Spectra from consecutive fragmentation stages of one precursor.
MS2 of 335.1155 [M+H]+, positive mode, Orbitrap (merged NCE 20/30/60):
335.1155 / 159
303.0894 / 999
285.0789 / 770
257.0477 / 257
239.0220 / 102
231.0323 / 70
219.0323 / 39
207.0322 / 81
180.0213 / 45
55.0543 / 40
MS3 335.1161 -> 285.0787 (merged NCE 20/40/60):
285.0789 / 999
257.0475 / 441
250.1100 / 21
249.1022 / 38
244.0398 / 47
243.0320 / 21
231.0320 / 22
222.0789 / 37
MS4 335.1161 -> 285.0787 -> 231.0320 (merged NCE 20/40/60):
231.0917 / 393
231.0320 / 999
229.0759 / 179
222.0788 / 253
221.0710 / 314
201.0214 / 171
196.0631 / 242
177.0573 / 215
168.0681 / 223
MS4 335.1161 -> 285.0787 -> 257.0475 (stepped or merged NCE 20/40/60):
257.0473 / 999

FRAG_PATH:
C17H20ClN2O3+ -(CH6O2)-> C16H14ClN2O+ -(C4H6)-> C12H8ClN2O+
C17H20ClN2O3+ -(CH6O2)-> C16H14ClN2O+ -(C2H4)-> C14H10ClN2O+
Formula	C17H19ClN2O3
Class	Organoheterocyclic compounds > Quinolines and derivatives > Quinolones and derivatives
Smiles	COC(=O)c1c(NC2CCCCC2)c2cccc(Cl)c2[nH]c1=O
Name	METHYL 8-CHLORO-4-(CYCLOHEXYLAMINO)-2-OXO-1,2-DIHYDROQUINOLINE-3-CARBOXYLATE
